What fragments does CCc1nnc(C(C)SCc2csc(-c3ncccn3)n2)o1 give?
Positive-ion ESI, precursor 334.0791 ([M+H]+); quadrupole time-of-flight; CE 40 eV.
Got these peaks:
Product m/z	rel_int	ion
70.996	60	C3H3S+
106.041	72
164.029	165	C7H6N3S+
176.028	999	C8H6N3S+
208.001	834	C8H6N3S2+
